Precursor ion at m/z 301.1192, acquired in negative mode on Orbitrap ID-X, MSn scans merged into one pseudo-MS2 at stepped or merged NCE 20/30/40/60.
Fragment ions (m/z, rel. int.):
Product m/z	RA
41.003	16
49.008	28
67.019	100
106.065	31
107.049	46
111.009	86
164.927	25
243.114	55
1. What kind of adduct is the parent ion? [M-H]-
2. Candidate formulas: C14H20F2N2OS (+0.1 ppm), C16H18N2O4 (-0.6 ppm), C8H22N4O6S (+1.6 ppm), C12H22F3O3P (+2.0 ppm), C9H15FN8O3 (+4.5 ppm); 18 CHNOPSFCl formulas within 5 ppm
3. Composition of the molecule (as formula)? C16H18N2O4
4. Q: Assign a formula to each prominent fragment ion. 243.114 C14H15N2O2-; 107.049 C7H7O-; 67.019 C4H3O-; 49.008 C4H-; 41.003 C2HO-
5. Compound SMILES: Cc1ccc(OCC(=O)NCCNC(=O)c2ccco2)cc1
